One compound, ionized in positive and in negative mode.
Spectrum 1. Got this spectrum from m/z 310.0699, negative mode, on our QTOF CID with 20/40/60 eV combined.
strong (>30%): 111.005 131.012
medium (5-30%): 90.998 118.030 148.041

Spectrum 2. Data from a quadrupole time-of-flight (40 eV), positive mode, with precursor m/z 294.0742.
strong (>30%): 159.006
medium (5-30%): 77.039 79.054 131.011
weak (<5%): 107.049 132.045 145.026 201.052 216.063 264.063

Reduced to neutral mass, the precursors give 311.0772 from 310.0699 as [M-H]-, 311.0775 from 294.0742 as [M+H-H2O]+.
FORMULA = C15H12F3NO3
FRAGMENTS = from the [M+H-H2O]+ precursor, 159.006 C7H2F3O+, 131.011 C6H2F3+, 79.054 C6H7+, 77.039 C6H5+
SMILES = COc1ccc(NC(=O)c2c(F)ccc(F)c2F)cc1CO
